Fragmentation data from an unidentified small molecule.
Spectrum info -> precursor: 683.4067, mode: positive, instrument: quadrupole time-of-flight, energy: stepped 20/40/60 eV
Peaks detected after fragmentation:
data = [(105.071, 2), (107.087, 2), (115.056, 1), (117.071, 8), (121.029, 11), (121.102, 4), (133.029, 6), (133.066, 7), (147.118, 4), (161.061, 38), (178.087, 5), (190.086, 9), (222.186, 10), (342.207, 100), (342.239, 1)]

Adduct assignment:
[2M+H]+
Elemental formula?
C21H27NO3
SMILES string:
C1CC(C2N(C(=O)c3ccccc3OC3CC3)CC23CCC3)CCO1
